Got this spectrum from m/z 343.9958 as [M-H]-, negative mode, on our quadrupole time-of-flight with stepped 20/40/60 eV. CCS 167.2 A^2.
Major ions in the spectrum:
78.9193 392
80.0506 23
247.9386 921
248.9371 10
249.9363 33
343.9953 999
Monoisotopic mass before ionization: 345.0034. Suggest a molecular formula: C13H16BrNO3S. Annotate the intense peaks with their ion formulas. 247.9386 C7H7BrNO2S-; 78.9193 Br-. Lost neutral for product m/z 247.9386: C6H8O. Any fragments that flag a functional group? 78.9193 = bromide. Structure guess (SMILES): OCC1C=CC(NS(=O)(=O)c2ccc(Br)cc2C)C1.
